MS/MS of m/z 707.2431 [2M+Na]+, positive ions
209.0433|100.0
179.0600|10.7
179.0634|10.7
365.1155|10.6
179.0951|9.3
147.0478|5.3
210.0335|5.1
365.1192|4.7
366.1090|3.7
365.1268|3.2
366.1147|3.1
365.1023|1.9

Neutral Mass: 342.1263
Formula: C16H18N6OS
Smiles: Cc1cnc(C(C)CNC(=O)Nc2ccc(-n3cccn3)nc2)s1
Instrument: Bruker timsTOF Pro 2
Collision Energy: 40 eV
Ccs: 254.6
